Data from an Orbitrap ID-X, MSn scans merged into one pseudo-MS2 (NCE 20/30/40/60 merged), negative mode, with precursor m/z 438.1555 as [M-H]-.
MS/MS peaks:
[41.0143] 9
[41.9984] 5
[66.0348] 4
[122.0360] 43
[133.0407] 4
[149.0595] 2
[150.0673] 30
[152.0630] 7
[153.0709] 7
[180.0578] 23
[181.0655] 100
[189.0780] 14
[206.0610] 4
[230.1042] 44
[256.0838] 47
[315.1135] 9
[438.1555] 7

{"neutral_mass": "439.1644", "precursor_ion": "C25H20N5O3-", "fragments": "256.0838 C12H10N5O2-; 230.1042 C11H12N5O-; 181.0655 C13H9O-", "diagnostic_ions": "41.9984 = cyanate", "formula": "C25H21N5O3", "rdbe": "18", "groups": "amide; benzene ring; pyrazole; pyrimidine", "smiles": "Cc1cc(NC(=O)C2c3ccccc3Oc3ccccc32)n(-c2nc(=O)c3c([nH]2)CCC3)n1"}
